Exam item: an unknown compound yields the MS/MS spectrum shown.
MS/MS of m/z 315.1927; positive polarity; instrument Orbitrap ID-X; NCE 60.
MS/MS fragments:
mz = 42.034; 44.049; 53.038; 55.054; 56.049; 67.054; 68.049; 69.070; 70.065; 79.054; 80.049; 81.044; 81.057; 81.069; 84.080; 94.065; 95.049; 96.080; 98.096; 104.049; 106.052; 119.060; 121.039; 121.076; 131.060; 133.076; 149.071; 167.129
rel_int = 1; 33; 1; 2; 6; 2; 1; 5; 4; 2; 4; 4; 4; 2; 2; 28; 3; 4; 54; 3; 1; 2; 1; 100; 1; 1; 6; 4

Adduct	[M+H]+
Neutral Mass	314.1855
Precursor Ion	C16H23N6O+
Fragments	149.071 C8H9N2O+, 121.076 C7H9N2+, 98.096 C6H12N+, 96.080 C6H10N+, 94.065 C6H8N+, 69.070 C5H9+, 56.049 C3H6N+, 44.049 C2H6N+
Formula	C16H22N6O
Rdbe	9
Groups	amide; piperidine; pyrazole
Smiles	O=C(C1CCc2cn[nH]c2C1)N1CCCC(Cn2ccnn2)C1
